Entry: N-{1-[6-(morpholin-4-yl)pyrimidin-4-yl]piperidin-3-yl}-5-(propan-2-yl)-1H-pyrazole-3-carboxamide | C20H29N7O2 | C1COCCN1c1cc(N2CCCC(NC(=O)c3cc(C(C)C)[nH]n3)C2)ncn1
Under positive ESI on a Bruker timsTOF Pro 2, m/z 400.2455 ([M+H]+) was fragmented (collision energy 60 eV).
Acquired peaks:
Ion m/z	abundance (%)	annotation
137.0722	28	C7H9N2O+
149.0827	2	C7H9N4+
175.0986	4	C9H11N4+
181.1091	5	C8H13N4O+
191.0934	5	C9H11N4O+
193.1094	59	C9H13N4O+
203.1300	4	C11H15N4+
205.1095	5	C10H13N4O+
219.1250	79	C11H15N4O+
231.1259	2	C12H15N4O+
245.1404	2	C13H17N4O+
247.1563	100	C13H19N4O+
264.1830	4	C13H22N5O+
Ion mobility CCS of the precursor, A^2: 206.3
